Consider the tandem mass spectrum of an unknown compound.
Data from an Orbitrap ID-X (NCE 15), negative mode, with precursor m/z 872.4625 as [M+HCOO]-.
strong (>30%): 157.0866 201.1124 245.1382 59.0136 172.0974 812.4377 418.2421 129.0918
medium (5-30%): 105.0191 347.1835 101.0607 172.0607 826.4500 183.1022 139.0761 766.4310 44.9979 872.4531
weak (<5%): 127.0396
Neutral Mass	827.4667
Precursor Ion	C43H70NO17-
Formula	C42H69NO15
Rdbe	9
Class	Organic oxygen compounds > Organooxygen compounds > Carbohydrates and carbohydrate conjugates
Groups	ester, lactone, aldehyde, alcohol, methoxy, tertiary amine
Smiles	COC1C(OC(C)=O)CC(=O)OC(C)CC=CC=CC(O)C(C)CC(CC=O)C1OC1OC(C)C(OC2CC(C)(O)C(OC(=O)CC(C)C)C(C)O2)C(N(C)C)C1O
Name	josamycin
